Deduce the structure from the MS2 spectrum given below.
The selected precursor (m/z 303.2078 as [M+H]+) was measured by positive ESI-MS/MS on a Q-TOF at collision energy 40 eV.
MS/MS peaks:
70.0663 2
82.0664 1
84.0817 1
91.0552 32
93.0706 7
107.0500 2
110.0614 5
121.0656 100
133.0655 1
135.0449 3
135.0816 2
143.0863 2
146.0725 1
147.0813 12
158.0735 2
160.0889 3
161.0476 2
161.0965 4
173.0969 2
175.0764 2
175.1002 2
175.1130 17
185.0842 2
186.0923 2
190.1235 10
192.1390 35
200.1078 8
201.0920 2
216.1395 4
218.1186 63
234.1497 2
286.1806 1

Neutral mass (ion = [M+H]+): 303.2078 - 1.0073 = 302.2005 Da.
Within 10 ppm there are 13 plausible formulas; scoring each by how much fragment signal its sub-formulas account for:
C18H26N2O2 +3.6 ppm, 97%
C13H27ClN6 +6.5 ppm, 84%
C11H23FN8O +8.7 ppm, 70%
The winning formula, C18H26N2O2, shows a +3.6 ppm deviation and RDBE 7.
Key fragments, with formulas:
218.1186 C13H16NO2+, loss of C5H11N
200.1078 C13H14NO+, loss of C5H13NO
192.1390 C12H18NO+, loss of C6H9NO
190.1235 C12H16NO+, loss of C6H11NO
175.1130 C12H15O+, loss of C6H12N2O
147.0813 C10H11O+, loss of C8H16N2O
121.0656 C8H9O+, loss of C10H18N2O
93.0706 C7H9+, loss of C11H18N2O2
91.0552 C7H7+, loss of C11H20N2O2; benzyl/tropylium
Explained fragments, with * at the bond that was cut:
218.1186 *C(=O)N1CCCC1Cc1ccccc1OC
200.1078 *CC(=O)N1CCCC1Cc1ccccc1*
192.1390 *N1CCCC1Cc1ccccc1OC
190.1235 *N1CCCC1Cc1ccccc1OC
All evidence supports C18H26N2O2 with the connectivity COc1ccccc1CC1CCCN1C(=O)CC1(N)CCC1.
